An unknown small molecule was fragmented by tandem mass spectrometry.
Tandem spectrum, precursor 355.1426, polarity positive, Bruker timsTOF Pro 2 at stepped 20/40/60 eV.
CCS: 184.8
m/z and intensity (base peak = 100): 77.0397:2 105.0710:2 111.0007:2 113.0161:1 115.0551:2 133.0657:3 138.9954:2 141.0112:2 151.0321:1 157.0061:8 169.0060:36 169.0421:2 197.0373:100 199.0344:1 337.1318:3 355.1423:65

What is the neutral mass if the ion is [M+H]+? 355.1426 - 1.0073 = 354.1353 Da.
Of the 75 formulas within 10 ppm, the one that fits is C17H23ClN2O4 (+1.9 ppm, RDBE 7).
Assign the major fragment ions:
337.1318 C17H22ClN2O3+, loss of water (H2O)
197.0373 C10H10ClO2+, loss of C7H14N2O2
169.0060 C8H6ClO2+, loss of C9H18N2O2
157.0061 C7H6ClO2+, loss of C10H18N2O2
133.0657 C9H9O+, loss of C8H15ClN2O3
Pieces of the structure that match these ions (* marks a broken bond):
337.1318 *C1(CC(N)=O)CCCN(Cc2cc(Cl)c3c(c2)OCCCO3)C1
197.0373 *Cc1cc(Cl)c2c(c1)OCCCO2
Final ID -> NC(=O)CC1(O)CCCN(Cc2cc(Cl)c3c(c2)OCCCO3)C1 | C17H23ClN2O4
